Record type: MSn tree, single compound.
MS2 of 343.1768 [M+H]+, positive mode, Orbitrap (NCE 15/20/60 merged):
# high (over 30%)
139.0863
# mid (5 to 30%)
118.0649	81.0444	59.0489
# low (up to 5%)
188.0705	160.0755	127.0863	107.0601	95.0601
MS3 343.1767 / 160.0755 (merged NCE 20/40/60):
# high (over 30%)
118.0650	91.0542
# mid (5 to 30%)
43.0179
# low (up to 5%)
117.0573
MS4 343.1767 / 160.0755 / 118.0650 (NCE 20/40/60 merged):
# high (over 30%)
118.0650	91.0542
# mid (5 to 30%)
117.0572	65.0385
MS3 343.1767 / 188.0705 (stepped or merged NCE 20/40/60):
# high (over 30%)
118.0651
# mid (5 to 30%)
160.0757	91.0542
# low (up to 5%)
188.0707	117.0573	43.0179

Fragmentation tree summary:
C18H23N4O3+, minus C8H13N3O2 gives C10H10NO+, minus C2H2O gives C8H8N+
C18H23N4O3+, minus C7H13N3O gives C11H10NO2+
Formula	C18H22N4O3
Smiles	COCCn1cc(CNC(=O)C2Cc3ccccc3N2C(C)=O)cn1
